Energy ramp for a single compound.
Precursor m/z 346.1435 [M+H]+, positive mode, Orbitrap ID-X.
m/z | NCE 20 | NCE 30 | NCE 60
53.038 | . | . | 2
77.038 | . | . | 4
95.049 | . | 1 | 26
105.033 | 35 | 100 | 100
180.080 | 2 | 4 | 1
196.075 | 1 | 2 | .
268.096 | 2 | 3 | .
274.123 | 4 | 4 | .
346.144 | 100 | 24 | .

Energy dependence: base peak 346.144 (C22H20NO3+) at low CE -> 105.033 (C7H5O+) at high CE.
1. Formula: C22H19NO3
2. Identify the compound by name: ethyl 4-(benzoylanilino)benzoate
3. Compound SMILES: CCOC(=O)c1ccc(N(C(=O)c2ccccc2)c2ccccc2)cc1
